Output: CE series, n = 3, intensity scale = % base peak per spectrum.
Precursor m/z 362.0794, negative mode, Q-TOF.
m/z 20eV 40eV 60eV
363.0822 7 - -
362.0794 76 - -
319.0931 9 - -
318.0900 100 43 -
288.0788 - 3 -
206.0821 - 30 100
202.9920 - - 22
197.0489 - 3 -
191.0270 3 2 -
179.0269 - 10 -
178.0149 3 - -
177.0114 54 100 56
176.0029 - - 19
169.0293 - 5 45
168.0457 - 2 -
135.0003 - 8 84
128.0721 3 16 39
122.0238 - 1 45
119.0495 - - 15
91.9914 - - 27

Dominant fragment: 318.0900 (C17H17ClNO3-) at low energy, 206.0821 (C11H12NO3-) at high energy.
Adduct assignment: [M-H]-
What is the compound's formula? C18H18ClNO5
SMILES: O=C(O)CN(C(=O)c1ccc(-c2ccccc2Cl)o1)C1CCOCC1
What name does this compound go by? 2-{1-[5-(2-chlorophenyl)furan-2-yl]-N-(oxan-4-yl)formamido}acetic acid
